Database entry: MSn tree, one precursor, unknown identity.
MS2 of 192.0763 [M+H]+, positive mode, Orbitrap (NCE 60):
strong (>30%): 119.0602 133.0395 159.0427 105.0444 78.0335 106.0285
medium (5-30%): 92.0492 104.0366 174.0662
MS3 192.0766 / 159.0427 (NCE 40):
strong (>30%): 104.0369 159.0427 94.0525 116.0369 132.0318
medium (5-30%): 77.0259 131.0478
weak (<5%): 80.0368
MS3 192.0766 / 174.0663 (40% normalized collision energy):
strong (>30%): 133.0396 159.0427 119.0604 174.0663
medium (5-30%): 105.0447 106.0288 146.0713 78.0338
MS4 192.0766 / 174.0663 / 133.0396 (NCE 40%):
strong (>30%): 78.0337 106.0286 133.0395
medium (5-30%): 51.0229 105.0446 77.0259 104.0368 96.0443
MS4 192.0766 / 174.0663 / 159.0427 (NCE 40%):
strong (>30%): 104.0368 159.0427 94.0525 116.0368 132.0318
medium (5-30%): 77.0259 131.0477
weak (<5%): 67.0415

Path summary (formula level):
C9H10N3O2+, minus CH5O gives C8H5N3O+
C9H10N3O2+, minus H2O gives C9H8N3O+, minus C2H3N gives C7H5N2O+
C9H10N3O2+, minus H2O gives C9H8N3O+, minus CH3 gives C8H5N3O+
formula	C9H9N3O2
smiles	Cn1cc(-c2c[nH]cc2C(=O)O)cn1
